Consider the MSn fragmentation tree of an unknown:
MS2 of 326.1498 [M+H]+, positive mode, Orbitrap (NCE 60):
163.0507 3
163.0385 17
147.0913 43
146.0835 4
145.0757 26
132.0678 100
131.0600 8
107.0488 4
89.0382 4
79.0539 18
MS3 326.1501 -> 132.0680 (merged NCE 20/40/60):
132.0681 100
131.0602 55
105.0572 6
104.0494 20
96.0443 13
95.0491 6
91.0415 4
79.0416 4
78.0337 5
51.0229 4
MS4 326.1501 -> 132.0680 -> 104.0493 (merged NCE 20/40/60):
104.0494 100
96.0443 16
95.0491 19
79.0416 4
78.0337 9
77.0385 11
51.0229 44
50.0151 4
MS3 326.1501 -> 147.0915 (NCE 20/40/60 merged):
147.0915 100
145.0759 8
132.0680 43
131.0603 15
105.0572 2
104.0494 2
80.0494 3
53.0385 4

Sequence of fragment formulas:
C18H20N3O3+ -(C10H12NO3)-> C8H8N2+ -(CH2N)-> C7H6N+
C18H20N3O3+ -(C9H9NO3)-> C9H11N2+
Give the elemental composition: C18H19N3O3
Annotated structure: Cc1ccnc(C(NC(=O)c2ccc(CC(=O)O)cc2)C2CC2)n1
